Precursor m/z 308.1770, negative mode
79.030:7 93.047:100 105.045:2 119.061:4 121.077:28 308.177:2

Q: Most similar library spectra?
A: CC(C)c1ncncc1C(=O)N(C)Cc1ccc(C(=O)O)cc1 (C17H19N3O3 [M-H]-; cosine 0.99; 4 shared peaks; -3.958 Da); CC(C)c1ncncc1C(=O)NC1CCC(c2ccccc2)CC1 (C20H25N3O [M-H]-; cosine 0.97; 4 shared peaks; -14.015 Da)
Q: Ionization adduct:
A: [M-H]-
Q: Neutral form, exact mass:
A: 309.1841
Q: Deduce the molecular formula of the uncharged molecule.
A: C19H23N3O
Q: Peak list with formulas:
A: 121.077 C7H9N2-, 119.061 C7H7N2-, 79.030 C4H3N2-
Q: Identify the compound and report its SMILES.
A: CC(C)c1ncncc1C(=O)NCC1(C)Cc2ccccc2C1
Q: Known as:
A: N-[(2-methyl-2,3-dihydro-1H-inden-2-yl)methyl]-4-(propan-2-yl)pyrimidine-5-carboxamide
Q: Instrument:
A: Bruker timsTOF Pro 2
Q: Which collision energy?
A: 40 eV
Q: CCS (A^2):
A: 181.2
